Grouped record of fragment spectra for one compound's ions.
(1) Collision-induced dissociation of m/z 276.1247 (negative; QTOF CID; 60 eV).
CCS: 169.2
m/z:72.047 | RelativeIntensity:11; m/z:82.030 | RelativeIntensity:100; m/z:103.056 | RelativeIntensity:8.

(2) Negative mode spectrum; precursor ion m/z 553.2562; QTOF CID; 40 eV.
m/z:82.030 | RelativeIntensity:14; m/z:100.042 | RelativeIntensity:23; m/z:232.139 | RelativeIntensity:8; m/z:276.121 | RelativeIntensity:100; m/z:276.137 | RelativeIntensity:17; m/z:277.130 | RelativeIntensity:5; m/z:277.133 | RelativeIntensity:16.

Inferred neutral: 277.1320 from 276.1247 as [M-H]-, 277.1317 from 553.2562 as [2M-H]-
Proposed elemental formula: C15H19NO4
Give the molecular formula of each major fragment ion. from the [M-H]- precursor, 103.056 C8H7-, 82.030 C4H4NO-, 72.047 C3H6NO-
SMILES: CCOC1CC1C(=O)NCCc1ccc(C(=O)O)cc1
